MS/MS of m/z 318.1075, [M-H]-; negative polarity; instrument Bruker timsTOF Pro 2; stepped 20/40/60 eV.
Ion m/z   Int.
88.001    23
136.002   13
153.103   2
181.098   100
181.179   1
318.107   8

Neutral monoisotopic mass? 319.1144. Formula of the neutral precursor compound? C13H16F3N3O3. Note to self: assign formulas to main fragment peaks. 181.098 C9H13N2O2-; 136.002 C4HF3NO-; 88.001 C3F2N-. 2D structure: O=C(CNC(=O)c1ncoc1C(F)(F)F)NC1CCCCC1. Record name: N-cyclohexyl-2-{[5-(trifluoromethyl)-1,3-oxazol-4-yl]formamido}acetamide.
